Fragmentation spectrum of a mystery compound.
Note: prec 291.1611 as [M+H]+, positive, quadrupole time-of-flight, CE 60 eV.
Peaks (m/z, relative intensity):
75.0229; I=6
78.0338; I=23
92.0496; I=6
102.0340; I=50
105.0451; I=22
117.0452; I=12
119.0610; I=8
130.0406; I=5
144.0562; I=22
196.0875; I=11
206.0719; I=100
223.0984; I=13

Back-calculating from [M+H]+, 291.1611 - 1.0073 yields a neutral mass of 290.1538 Da.
Candidate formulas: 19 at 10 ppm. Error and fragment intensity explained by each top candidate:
C15H19FN4O -1.6 ppm, 55%
C18H18N4 +2.3 ppm, 100%
C8H16F2N10 +3.7 ppm, 68%
C15H22N4S -9.3 ppm, 55%
The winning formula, C18H18N4, shows a +2.3 ppm deviation and RDBE 12.
Interpreting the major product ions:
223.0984 C13H11N4+, loss of C5H8
206.0719 C13H8N3+, loss of C5H11N
196.0875 C12H10N3+, loss of C6H9N
144.0562 C8H6N3+, loss of C10H13N
78.0338 C5H4N+, loss of C13H15N3
Annotation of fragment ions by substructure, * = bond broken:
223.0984 *Nc1nc(-c2cccnc2)nc2ccccc12
206.0719 *c1nc(-c2cccnc2)nc2ccccc12
144.0562 *Nc1nc(*)nc2ccccc12
78.0338 *c1cccnc1
What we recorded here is N-cyclopentyl-2-(pyridin-3-yl)quinazolin-4-amine, with formula C18H18N4 and SMILES c1cncc(-c2nc(NC3CCCC3)c3ccccc3n2)c1.
